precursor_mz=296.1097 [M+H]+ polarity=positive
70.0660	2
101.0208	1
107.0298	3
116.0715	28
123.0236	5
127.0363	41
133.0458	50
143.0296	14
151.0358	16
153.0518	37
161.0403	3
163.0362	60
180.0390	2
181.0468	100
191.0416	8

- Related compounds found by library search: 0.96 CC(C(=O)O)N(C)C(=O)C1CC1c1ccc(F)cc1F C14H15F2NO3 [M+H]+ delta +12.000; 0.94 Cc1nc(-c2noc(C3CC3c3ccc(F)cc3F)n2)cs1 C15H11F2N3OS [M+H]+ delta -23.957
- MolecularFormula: C15H15F2NO3
- Major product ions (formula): 181.0468 C10H7F2O+; 163.0362 C10H5F2+; 153.0518 C9H7F2+; 151.0358 C9H5F2+; 143.0296 C10H4F+; 127.0363 C7H5F2+; 116.0715 C5H10NO2+
- Ring/double-bond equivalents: 8
- Proposed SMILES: O=C(O)CN(C(=O)C1CC1c1ccc(F)c(F)c1)C1CC1
- MS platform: Bruker timsTOF Pro 2
- Which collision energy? 20/40/60 eV combined
